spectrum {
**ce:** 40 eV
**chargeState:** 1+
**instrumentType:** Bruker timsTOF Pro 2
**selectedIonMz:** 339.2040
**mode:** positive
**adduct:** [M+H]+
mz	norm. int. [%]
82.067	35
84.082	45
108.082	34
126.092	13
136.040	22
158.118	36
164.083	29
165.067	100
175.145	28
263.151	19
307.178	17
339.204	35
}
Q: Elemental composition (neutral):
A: C16H26N4O4
Q: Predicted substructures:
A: amide; alcohol; methoxy; tertiary amine; pyrrolidine
Q: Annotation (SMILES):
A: COCC(O)CN1CCC(NC(=O)c2c(C)c(C)nn(C)c2=O)C1
